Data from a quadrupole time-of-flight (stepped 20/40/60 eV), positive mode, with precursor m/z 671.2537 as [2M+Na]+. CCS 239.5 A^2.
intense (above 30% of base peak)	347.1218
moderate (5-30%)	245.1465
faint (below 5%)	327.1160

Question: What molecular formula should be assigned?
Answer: C13H22F2N2O3S
Question: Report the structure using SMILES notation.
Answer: CC(CS(C)(=O)=O)N(C(=O)N1CCC(F)(F)CC1)C1CC1
